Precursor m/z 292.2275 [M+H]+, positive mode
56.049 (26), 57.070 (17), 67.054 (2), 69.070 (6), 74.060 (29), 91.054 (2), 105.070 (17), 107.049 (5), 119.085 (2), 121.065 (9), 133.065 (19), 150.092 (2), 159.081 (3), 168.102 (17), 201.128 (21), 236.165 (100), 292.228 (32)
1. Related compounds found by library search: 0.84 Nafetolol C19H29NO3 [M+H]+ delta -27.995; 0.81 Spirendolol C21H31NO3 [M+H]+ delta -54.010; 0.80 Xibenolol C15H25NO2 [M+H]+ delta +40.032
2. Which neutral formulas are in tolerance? C11H29N7S (-1.0 ppm), C18H29NO2 (+1.4 ppm), C15H30FNO3 (-2.6 ppm), C13H30ClN5 (+4.3 ppm)
3. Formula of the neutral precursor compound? C18H29NO2
4. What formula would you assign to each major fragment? 236.165 C14H22NO2+, 201.128 C14H17O+, 168.102 C9H14NO2+, 133.065 C9H9O+, 105.070 C8H9+, 74.060 C3H8NO+, 57.070 C4H9+, 56.049 C3H6N+
5. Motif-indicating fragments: 57.070 = butyl cation
6. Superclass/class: Benzenoids > Phenol ethers
7. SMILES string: CC(C)(C)NCC(O)COc1ccccc1C1CCCC1
8. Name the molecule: penbutolol
9. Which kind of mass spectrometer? Orbitrap ID-X
10. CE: stepped or merged NCE 20/30/60
